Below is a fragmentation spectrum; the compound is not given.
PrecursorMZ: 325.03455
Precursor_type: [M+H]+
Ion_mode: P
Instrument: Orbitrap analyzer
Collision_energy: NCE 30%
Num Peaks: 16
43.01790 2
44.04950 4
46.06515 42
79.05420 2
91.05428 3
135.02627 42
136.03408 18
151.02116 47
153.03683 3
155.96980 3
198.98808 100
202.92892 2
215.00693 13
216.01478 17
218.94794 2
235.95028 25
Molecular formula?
C10H16N2O4S3
Tentative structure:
CCNC1CC(C)S(=O)(=O)c2sc(S(N)(=O)=O)cc21
Library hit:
dorzolamide
